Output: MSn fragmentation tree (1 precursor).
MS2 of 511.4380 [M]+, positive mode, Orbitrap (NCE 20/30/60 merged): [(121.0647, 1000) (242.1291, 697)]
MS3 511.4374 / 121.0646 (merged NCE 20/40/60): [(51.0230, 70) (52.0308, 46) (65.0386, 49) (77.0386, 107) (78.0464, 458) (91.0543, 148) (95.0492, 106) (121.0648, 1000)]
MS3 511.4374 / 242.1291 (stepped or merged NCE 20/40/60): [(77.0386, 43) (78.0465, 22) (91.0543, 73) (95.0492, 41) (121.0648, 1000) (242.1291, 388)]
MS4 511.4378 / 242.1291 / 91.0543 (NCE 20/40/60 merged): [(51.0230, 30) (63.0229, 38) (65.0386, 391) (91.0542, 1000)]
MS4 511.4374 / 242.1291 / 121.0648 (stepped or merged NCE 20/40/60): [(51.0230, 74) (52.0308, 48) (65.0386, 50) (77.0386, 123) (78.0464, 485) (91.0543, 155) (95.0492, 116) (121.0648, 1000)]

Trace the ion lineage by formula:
C32H55N4O+, minus C24H46N4 gives C8H9O+
C32H55N4O+, minus C18H39N gives C14H16N3O+, minus C7H9N3O gives C7H7+
C32H55N4O+, minus C18H39N gives C14H16N3O+, minus C6H7N3 gives C8H9O+
1. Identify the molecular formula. C32H55N4O+
2. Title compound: thonzonium
3. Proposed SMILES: CCCCCCCCCCCCCCCC[N+](C)(C)CCN(Cc1ccc(OC)cc1)c1ncccn1
